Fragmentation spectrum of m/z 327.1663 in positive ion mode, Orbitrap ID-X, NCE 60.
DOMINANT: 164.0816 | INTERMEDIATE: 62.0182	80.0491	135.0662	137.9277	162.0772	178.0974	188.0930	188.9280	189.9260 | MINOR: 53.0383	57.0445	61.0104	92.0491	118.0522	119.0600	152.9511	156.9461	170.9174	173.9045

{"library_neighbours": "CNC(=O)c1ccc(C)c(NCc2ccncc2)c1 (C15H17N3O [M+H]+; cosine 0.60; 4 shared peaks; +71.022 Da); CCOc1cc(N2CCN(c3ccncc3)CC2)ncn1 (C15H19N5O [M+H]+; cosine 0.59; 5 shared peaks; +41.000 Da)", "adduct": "[M+H]+", "formula": "C15H18N8O", "smiles": "Cc1nnc2ccc(N3CC(N(C)c4nccn(C)c4=O)C3)nn12"}
